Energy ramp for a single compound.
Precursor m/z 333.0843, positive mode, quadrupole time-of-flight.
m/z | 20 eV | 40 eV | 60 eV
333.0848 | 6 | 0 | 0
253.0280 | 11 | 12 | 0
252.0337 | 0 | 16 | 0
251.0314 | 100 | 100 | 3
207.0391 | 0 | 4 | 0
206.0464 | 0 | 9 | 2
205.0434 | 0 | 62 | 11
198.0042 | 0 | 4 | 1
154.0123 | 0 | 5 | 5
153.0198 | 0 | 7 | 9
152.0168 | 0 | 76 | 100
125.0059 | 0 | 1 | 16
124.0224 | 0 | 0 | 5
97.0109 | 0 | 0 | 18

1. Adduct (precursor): [M+H]+
2. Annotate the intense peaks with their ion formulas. 253.0280 C13H7N3OS+; 251.0314 C11H11N2OS2+; 205.0434 C10H9N2OS+
3. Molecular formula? C15H16N4OS2
4. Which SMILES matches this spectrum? Cc1cnn(CCc2nc3sc4c(c3c(=O)[nH]2)CCSC4)c1
